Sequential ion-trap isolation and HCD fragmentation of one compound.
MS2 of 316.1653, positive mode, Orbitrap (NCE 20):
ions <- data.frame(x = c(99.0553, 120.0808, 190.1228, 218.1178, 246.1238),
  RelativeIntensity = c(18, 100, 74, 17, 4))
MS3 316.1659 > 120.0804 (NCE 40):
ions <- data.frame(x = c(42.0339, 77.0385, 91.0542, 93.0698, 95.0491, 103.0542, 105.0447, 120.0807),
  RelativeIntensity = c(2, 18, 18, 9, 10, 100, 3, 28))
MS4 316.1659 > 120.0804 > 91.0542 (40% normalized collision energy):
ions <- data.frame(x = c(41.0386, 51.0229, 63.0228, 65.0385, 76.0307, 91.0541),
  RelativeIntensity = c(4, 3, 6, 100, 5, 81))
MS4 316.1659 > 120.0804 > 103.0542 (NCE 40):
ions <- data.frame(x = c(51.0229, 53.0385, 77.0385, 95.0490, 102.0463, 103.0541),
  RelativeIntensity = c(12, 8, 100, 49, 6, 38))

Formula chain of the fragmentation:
C17H22N3O3+ -(C9H12N2O3)-> C8H10N+ -(CH3N)-> C7H7+
C17H22N3O3+ -(C9H12N2O3)-> C8H10N+ -(H3N)-> C8H7+
{"adduct": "[M+H]+", "formula": "C17H21N3O3", "smiles": "Cc1cc(NC(=O)C(Cc2ccccc2)NC(=O)C(C)C)no1"}
